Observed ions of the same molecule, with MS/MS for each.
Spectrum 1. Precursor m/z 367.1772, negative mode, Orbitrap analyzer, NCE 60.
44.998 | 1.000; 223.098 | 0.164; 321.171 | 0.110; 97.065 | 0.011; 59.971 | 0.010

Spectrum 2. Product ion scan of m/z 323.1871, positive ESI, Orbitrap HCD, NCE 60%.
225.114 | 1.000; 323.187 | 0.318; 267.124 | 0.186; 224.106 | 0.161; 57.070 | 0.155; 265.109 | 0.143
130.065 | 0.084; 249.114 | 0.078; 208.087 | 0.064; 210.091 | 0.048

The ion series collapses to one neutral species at 322.1790 from 367.1772 as [M+HCOO]-, 322.1798 from 323.1871 as [M+H]+.
FORMULA: C19H22N4O
FRAGMENTS: from the [M+H]+ precursor, 267.124 C15H15N4O+; 265.109 C15H13N4O+; 249.114 C15H13N4+; 225.114 C13H13N4+; 57.070 C4H9+
SMILES: Cc1c(-c2cccc(NC(=O)CC(C)(C)C)c2)nc2ncccn12
